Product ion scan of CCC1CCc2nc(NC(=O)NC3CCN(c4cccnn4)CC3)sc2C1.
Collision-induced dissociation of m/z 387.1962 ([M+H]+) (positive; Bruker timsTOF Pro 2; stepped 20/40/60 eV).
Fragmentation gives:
387.1965 : 3 C19H27N6OS+ / 211.0731 : 4 / 209.0748 : 57 C10H13N2OS+ / 205.1090 : 75 C10H13N4O+ / 183.0957 : 21 C9H15N2S+ / 179.1299 : 100 C9H15N4+ / 162.1033 : 24 C9H12N3+ / 153.0123 : 9 C6H5N2OS+ / 138.9965 : 3 C5H3N2OS+ / 134.0718 : 12 C7H8N3+ / 108.0562 : 30 C5H6N3+ / 81.0449 : 3 C4H5N2+
CCS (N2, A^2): 193.4
